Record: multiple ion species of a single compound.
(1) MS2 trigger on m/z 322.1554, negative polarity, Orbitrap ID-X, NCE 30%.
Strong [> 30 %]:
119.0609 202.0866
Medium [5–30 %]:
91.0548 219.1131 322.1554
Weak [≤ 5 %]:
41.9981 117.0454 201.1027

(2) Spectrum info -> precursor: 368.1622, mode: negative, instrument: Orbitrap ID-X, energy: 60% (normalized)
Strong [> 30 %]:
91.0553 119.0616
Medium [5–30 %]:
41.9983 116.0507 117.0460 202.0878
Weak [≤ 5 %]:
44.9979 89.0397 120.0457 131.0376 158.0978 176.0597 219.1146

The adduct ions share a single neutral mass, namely 323.1627 from 322.1554 as [M-H]-, 323.1640 from 368.1622 as [M+HCOO]-.
Q: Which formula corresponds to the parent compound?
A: C19H21N3O2
Q: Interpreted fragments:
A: from the [M+HCOO]- precursor, 202.0878 C12H12NO2-, 119.0616 C7H7N2-, 117.0460 C7H5N2-, 116.0507 C8H6N-, 41.9983 CNO-
Q: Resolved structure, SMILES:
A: CC(C)C(NC(=O)c1ccccc1)C(=O)NN=Cc1ccccc1
